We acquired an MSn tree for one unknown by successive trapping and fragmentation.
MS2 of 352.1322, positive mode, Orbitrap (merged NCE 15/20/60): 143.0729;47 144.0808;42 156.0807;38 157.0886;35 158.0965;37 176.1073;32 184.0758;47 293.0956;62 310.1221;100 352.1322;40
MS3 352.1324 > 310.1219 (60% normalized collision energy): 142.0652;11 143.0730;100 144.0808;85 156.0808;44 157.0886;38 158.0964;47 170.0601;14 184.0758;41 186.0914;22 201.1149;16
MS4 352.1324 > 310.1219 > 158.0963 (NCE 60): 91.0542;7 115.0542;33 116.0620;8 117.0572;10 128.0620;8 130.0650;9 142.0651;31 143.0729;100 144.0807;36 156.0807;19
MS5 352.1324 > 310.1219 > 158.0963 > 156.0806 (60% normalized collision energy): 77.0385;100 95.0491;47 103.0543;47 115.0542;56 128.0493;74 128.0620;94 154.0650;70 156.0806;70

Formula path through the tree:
C16H22N3O4S+ -(C2H2O)-> C14H20N3O3S+ -(C3H8N2O3S)-> C11H12N+ -(H2)-> C11H10N+
Adduct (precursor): [M+H]+
From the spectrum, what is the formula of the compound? C16H21N3O4S
Which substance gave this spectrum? N-{3-ETHYL-4-[3-(ETHYLSULFAMOYL)-4-METHYLPHENYL]-1,2-OXAZOL-5-YL}ACETAMIDE
Translate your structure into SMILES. CCNS(=O)(=O)c1cc(-c2c(CC)noc2NC(C)=O)ccc1C
